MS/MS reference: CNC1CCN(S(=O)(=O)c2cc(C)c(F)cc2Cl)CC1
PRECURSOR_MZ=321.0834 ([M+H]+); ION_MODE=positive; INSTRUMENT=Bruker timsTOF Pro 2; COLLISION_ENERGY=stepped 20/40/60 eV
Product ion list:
[321.0839, 100];
[143.0061, 83];
[206.9681, 66];
[290.0417, 59];
[235.9948, 43];
[159.0013, 32];
[171.0127, 22];
[107.0295, 18];
[108.0368, 10];
[131.0062, 7];
[116.9904, 6];
[95.0293, 4]
